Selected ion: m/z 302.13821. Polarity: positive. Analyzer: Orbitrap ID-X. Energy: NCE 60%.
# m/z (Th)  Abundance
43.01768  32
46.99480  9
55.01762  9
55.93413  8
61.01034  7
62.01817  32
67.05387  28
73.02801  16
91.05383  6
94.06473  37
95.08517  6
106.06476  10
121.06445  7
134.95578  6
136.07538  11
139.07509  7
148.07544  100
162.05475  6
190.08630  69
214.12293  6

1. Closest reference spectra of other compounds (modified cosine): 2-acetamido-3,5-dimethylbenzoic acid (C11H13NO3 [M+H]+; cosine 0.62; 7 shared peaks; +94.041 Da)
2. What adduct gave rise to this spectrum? [M+H]+
3. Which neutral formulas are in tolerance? C9H23N3O6S (+0.6 ppm), C15H21F2NOS (-0.9 ppm), C17H19NO4 (-1.6 ppm), C12H22F3NO2S (-4.7 ppm); 16 CHNOPSFCl formulas within 5 ppm
4. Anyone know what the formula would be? C17H19NO4
5. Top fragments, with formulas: 190.08630 C11H12NO2+; 148.07544 C9H10NO+; 136.07538 C8H10NO+; 106.06476 C7H8N+; 94.06473 C6H8N+; 73.02801 C3H5O2+; 67.05387 C5H7+; 43.01768 C2H3O+
6. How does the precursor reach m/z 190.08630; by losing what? C6H8O2
7. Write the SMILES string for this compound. CC(=O)c1cccc(NC(=O)C2C3CCC(C3)C2C(=O)O)c1
